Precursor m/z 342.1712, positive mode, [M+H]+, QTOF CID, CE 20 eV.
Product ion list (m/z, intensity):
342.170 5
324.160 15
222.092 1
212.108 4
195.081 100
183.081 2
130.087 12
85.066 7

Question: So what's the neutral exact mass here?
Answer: 341.1627
Question: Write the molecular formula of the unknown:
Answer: C20H23NO4
Question: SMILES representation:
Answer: C(=O)(NCC(Cc1ccc2ccccc2c1)C(=O)O)C1CCCCO1
